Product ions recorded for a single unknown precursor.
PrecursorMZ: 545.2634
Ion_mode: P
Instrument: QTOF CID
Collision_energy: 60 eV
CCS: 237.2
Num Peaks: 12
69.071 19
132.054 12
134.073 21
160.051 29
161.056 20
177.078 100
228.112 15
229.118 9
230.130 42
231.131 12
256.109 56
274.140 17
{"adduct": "[2M+H]+", "neutral_mass": "272.1273", "precursor_ion": "C28H33N8O4+", "fragments": "256.109 C14H14N3O2+, 230.130 C13H16N3O+, 177.078 C8H9N4O+", "formula": "C14H16N4O2", "rdbe": "9", "groups": "urea, benzene ring", "name": "{4-[5-(1-cyclopropylethyl)-1,2,4-oxadiazol-3-yl]phenyl}urea", "smiles": "CC(c1nc(-c2ccc(NC(N)=O)cc2)no1)C1CC1"}
